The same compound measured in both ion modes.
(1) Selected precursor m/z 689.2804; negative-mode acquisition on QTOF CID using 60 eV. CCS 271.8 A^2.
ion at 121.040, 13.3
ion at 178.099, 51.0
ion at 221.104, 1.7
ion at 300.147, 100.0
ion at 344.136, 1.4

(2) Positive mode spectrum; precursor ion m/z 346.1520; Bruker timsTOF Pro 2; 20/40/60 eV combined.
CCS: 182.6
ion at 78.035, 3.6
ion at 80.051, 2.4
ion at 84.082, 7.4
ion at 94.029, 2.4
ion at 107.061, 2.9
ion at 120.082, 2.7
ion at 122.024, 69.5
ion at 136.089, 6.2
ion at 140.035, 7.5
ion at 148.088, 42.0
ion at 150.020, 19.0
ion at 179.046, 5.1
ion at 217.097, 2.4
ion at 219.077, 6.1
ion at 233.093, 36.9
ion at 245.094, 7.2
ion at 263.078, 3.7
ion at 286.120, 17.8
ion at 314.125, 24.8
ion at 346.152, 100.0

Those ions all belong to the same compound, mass 345.1438 from 689.2804 as [2M-H]-, 345.1447 from 346.1520 as [M+H]+.
FORMULA	C16H19N5O4
FRAGMENTS	from the [2M-H]- precursor, 300.147 C15H18N5O2-, 178.099 C9H12N3O-, 121.040 C6H5N2O-
SMILES	COCc1nc(C2CCCCN2C(=O)c2ccc(C(=O)O)cn2)n[nH]1
NAME	6-{2-[5-(methoxymethyl)-1H-1,2,4-triazol-3-yl]piperidine-1-carbonyl}pyridine-3-carboxylic acid
